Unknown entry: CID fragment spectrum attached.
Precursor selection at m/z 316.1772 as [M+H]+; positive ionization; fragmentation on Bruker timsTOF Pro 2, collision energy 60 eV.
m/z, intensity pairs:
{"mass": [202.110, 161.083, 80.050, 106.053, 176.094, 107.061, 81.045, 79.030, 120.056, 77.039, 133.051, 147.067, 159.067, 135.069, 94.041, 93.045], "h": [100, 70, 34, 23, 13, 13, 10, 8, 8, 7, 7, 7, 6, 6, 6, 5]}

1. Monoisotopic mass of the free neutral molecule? 315.1695
2. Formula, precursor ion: C16H22N5O2+
3. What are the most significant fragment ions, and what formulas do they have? 202.110 C10H12N5+; 176.094 C8H10N5+; 161.083 C8H9N4+; 80.050 C5H6N+; 77.039 C6H5+
4. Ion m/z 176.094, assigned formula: C8H10N5+
5. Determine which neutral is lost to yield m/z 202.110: C6H10O2
6. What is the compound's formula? C16H21N5O2
7. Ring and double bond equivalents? 9
8. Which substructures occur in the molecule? alcohol, aniline nitrogen
9. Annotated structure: OC1CC(Nc2ccc3nnc(C4CC4)n3n2)C12CCOCC2
